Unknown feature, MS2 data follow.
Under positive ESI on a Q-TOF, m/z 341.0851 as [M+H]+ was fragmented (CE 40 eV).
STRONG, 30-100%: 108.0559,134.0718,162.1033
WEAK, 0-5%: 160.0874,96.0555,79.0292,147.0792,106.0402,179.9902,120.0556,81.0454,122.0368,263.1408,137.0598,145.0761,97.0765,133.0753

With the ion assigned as [M+H]+, the free molecule has mass 341.0851 - 1.0073 = 340.0778.
Elemental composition C12H16N6O2S2 (+0.6 ppm, RDBE 8), picked from 106 formulas within 10 ppm.
Explaining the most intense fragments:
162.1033 C9H12N3+, loss of C3H5N3O2S2
160.0874 C9H10N3+, loss of C3H7N3O2S2
134.0718 C7H8N3+, loss of C5H9N3O2S2
108.0559 C5H6N3+, loss of C7H11N3O2S2
96.0555 C4H6N3+, loss of C8H11N3O2S2
Fragment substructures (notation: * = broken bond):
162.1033 *C1CCN(c2ncccn2)CC1
160.0874 *C1CCN(c2ncccn2)CC1
96.0555 *N(*)c1ncccn1
Note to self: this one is NS(=O)(=O)c1cnc(NC2CCN(c3ncccn3)CC2)s1, C12H16N6O2S2.
